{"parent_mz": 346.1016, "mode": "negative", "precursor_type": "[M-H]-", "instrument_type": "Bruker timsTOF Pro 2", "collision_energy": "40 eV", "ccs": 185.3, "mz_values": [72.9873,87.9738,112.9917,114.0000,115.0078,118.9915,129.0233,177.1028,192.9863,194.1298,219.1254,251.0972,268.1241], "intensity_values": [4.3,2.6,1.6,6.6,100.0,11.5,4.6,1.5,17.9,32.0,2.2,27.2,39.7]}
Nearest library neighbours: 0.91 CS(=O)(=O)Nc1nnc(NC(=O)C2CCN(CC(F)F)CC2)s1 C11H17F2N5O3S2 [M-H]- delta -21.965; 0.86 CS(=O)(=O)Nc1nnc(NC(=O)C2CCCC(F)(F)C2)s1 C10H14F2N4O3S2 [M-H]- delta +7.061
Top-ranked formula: C12H21N5O3S2
Which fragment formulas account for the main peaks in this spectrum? 268.1241 C11H18N5OS-; 251.0972 C11H15N4OS-; 115.0078 C2H3N4S-
Putative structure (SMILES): CS(=O)(=O)Nc1nnc(NC(=O)C2CCCCCCC2N)s1
What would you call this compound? 2-amino-N-(5-methanesulfonamido-1,3,4-thiadiazol-2-yl)cyclooctane-1-carboxamide
